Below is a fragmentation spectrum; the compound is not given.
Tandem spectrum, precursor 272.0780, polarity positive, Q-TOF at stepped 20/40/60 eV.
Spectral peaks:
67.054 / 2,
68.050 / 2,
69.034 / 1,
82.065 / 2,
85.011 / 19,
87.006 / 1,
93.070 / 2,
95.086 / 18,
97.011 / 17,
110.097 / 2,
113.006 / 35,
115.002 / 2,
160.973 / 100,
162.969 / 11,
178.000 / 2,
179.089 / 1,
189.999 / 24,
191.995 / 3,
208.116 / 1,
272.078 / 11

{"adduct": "[M+H-H2O]+", "formula": "C12H19NO3S2", "smiles": "Cc1ccc(S(=O)(=O)NCC2CCCCC2O)s1", "name": "N-[(2-hydroxycyclohexyl)methyl]-5-methylthiophene-2-sulfonamide"}
